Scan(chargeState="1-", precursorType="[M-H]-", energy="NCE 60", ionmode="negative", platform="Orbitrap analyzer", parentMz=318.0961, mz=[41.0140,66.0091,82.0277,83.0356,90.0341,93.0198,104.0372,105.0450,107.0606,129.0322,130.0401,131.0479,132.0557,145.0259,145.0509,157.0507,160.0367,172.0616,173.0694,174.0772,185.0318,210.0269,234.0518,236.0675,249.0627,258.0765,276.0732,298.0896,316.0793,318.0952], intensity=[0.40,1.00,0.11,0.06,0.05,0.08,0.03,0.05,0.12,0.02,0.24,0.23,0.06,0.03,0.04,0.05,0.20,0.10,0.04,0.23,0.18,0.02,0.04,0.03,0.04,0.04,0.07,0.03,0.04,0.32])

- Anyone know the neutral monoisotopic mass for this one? 319.1045
- Formulas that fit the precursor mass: C12H18F5NOS (+1.4 ppm), C12H21N3O3S2 (+3.0 ppm), C15H12F3N5 (-3.5 ppm), C9H20ClF2N5OS (-3.6 ppm), C14H20Cl2FN3 (+4.8 ppm); 29 CHNOPSFCl formulas within 5 ppm
- From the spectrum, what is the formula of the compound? C15H12F3N5
- Label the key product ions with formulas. 174.0772 C8H8N5-, 131.0479 C7H5N3-, 130.0401 C7H4N3-
- Which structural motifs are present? aniline nitrogen; benzene ring; pyrimidine; trifluoromethyl
- Structure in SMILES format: FC(F)(F)c1cccc(Nc2c3c(nc4ncnn24)CCC3)c1
